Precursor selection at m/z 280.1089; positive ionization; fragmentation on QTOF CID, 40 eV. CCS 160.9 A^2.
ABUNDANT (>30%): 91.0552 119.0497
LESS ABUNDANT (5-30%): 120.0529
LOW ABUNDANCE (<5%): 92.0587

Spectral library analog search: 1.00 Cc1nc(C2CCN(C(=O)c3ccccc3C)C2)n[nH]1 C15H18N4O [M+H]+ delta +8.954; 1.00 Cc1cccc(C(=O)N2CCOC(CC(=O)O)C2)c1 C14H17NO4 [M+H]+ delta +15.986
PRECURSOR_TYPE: [M+H]+
Predicted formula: C16H13N3O2
Report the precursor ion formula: C16H14N3O2+
Compute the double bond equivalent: 12
Molecular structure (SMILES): c1(NC(=O)c2ccccc2C)nonc1-c1ccccc1
Compound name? 2-methyl-N-(4-phenyl-1,2,5-oxadiazol-3-yl)benzamide
